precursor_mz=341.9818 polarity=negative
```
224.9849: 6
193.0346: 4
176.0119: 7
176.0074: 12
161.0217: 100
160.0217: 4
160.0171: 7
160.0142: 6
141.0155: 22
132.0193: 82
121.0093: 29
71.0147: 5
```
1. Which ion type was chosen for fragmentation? [M-H]-
2. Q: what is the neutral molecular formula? C11H9ClF3NO4S
3. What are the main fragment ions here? 71.0147 C3H3O2-
4. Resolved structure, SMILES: O=C(O)C1CCN1S(=O)(=O)c1cc(C(F)(F)F)ccc1Cl
5. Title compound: 1-[2-chloro-5-(trifluoromethyl)benzenesulfonyl]azetidine-2-carboxylic acid
6. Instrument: Bruker timsTOF Pro 2
7. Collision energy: 60 eV
8. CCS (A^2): 161.4
